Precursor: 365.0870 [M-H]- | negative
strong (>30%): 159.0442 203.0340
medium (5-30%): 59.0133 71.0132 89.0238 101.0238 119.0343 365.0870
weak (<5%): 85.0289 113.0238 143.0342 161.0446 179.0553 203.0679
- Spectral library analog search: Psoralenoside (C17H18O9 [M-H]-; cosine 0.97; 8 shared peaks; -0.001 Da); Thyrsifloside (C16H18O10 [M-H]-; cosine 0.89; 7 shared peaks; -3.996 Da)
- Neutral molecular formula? C17H18O9
- Interpreted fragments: 203.0340 C11H7O4-; 159.0442 C10H7O2-; 119.0343 C4H7O4-; 113.0238 C5H5O3-; 101.0238 C4H5O3-; 89.0238 C3H5O3-; 71.0132 C3H3O2-; 59.0133 C2H3O2-
- Proposed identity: Isopsoralenoside
- Canonical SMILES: O=C(O)C=Cc1ccc2occc2c1OC1OC(CO)C(O)C(O)C1O
- Instrument: Orbitrap ID-X
- CE: merged NCE 15/20/60
